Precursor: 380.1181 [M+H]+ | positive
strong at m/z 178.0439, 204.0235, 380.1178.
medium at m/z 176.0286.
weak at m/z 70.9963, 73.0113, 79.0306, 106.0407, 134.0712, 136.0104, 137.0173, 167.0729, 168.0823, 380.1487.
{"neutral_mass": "379.1103", "formula": "C19H17N5O2S", "fragments": "204.0235 C9H6N3OS+; 178.0439 C8H8N3S+; 176.0286 C8H6N3S+", "rdbe": "14", "groups": "amide; lactam; benzene ring; thiazole; pyrimidine", "smiles": "Cc1nc(-c2ncccn2)sc1C(=O)Nc1ccc2c(c1)CCCC(=O)N2", "instrument": "Bruker timsTOF Pro 2", "collision_energy": "20/40/60 eV combined", "ccs": "191.8"}
